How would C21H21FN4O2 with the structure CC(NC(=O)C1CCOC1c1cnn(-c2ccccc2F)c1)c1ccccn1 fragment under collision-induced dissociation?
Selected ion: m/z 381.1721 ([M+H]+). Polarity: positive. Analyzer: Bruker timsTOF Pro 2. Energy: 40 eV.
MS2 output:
78.0339(4) [C5H4N+] 97.0287(6) [C5H5O2+] 106.0656(100) [C7H8N+] 149.0717(22) 175.0673(3) [C10H8FN2+] 215.0985(3) [C13H12FN2+] 233.1090(11) [C13H14FN2O+]
CCS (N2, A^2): 178.1
